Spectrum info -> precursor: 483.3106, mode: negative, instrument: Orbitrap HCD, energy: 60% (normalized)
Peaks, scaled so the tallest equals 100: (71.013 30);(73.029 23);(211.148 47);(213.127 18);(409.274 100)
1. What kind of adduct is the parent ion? [M-H]-
2. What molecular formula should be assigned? C30H44O5
3. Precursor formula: C30H43O5-
4. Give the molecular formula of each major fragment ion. 409.274 C27H37O3-; 213.127 C15H17O-; 211.148 C16H19-; 73.029 C3H5O2-; 71.013 C3H3O2-
5. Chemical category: Lipids and lipid-like molecules / Prenol lipids
6. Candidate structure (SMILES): C=C(C)C1CC=C2C(=CCC3(C)C(C(CCC=C(C)C)C(=O)O)C(O)CC23C)C1(C)CCC(=O)O
7. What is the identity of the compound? Poricoic acid B
8. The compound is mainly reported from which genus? Wolfiporia
